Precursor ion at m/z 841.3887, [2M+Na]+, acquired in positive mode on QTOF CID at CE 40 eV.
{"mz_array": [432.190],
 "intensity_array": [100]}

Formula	C23H27N3O4
Fragments	432.190 C23H27N3NaO4+
Rdbe	12
